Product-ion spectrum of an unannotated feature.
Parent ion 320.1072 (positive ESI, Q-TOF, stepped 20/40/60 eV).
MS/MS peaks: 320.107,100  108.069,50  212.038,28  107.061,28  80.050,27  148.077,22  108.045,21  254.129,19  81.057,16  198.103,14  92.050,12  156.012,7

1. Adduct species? [M+H]+
2. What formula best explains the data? C15H17N3O3S
3. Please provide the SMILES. CCC(=O)Nc1ccc(S(=O)(=O)Nc2ccc(C)cn2)cc1
